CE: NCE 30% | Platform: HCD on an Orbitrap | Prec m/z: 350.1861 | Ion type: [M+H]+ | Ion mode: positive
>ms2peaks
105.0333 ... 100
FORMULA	C21H23N3O2
DIAGNOSTIC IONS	105.0333 = benzoyl
RDBE	12
CLASS	N-alkylindoles
SMILES	CCCCCCn1c(O)c(N=NC(=O)c2ccccc2)c2ccccc21
